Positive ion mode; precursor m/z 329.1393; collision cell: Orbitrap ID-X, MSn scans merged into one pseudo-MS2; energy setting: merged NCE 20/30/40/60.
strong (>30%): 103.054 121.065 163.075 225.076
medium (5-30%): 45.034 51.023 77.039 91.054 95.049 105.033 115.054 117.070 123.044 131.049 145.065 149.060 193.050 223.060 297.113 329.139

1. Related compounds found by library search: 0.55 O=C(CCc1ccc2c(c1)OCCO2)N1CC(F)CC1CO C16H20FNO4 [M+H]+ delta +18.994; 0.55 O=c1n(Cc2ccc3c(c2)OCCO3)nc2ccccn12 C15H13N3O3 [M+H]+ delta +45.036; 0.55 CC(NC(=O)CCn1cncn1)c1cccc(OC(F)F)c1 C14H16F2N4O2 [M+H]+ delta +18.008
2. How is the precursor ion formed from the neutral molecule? [M+H-H2O]+
3. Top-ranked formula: C19H22O6
4. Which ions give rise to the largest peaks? 163.075 C10H11O2+, 121.065 C8H9O+, 103.054 C8H7+
5. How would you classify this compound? Phenylpropanoids and polyketides > Diarylheptanoids > Linear diarylheptanoids
6. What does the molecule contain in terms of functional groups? ketone; phenol; alcohol; benzene ring
7. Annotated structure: O=C(CCc1ccc(O)c(O)c1)CCC(O)Cc1ccc(O)c(O)c1
